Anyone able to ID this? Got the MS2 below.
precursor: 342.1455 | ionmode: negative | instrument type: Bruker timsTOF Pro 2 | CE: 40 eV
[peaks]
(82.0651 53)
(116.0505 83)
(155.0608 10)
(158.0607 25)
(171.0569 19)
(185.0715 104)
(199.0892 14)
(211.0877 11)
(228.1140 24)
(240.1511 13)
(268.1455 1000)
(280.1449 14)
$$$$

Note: [M-H]- assumed; M = 342.1455 + 1.0073 = 343.1528 Da.
My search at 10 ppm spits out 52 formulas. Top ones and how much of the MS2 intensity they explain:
C18H21N3O4 -1.3 ppm, 100%
C12H22N7O3P +1.8 ppm, 100%
C11H18FN9O3 +3.2 ppm, 100%
Coverage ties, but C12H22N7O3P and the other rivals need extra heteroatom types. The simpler C18H21N3O4 is right (-1.3 ppm; RDBE 10).
Main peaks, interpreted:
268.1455 C16H18N3O-, loss of C2H2O3
185.0715 C11H9N2O-, loss of C7H11NO3
116.0505 C8H6N-, loss of C10H14N2O4
82.0651 C5H8N-, loss of C13H12N2O4
Give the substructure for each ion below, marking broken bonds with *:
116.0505 *c1cccc(CC#N)c1
Spectrum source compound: N#CCc1cccc(C(=O)N2CCN(C3(C(=O)O)CCOC3)CC2)c1, C18H21N3O4.
